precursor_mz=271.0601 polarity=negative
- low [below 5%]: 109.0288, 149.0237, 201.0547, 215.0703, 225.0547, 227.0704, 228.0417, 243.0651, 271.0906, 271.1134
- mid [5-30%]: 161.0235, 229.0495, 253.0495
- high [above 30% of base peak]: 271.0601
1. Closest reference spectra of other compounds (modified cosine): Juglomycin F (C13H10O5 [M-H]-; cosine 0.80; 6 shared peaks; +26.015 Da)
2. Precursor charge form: [M-H]-
3. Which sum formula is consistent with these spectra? C15H12O5
4. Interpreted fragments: 253.0495 C15H9O4-, 229.0495 C13H9O4-, 161.0235 C9H5O3-
5. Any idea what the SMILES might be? O=C1COc2cc(O)ccc2-c2cc(O)c(O)cc2C1
6. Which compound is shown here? Protosappanin A
7. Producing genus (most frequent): Biancaea
8. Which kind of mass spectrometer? Orbitrap ID-X
9. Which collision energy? NCE 20%
